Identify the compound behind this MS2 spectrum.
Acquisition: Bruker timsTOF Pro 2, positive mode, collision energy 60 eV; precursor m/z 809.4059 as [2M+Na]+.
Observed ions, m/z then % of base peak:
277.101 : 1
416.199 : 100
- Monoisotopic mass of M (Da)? 393.2086
- What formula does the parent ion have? C40H62N6NaO6S2+
- Empirical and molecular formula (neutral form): C20H31N3O3S
- In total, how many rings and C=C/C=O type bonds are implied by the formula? 7
- List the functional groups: amide, tertiary amine, benzene ring, morpholine
- Suggested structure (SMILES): CC(C)CNC(=O)CN1CCOC2(CCS(=O)(=Nc3ccccc3)CC2)C1
- Identified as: N-(2-methylpropyl)-2-[9-oxo-9-(phenylimino)-1-oxa-9lambda6-thia-4-azaspiro[5.5]undecan-4-yl]acetamide
